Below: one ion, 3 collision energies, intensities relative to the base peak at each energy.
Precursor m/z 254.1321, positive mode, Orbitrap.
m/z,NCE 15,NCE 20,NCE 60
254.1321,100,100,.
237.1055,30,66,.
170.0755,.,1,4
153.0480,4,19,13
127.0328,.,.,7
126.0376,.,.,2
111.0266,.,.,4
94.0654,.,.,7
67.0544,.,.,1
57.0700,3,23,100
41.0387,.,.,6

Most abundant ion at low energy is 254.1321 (C12H20N3OS+); at high energy it is 57.0700 (C4H9+).
{"adduct": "[M+H]+", "fragments": "237.1055 C12H17N2OS+; 153.0480 C7H9N2S+; 57.0700 C4H9+", "formula": "C12H19N3OS", "smiles": "CC(C)(C)C(=O)Nc1nc2c(s1)CC(N)CC2"}
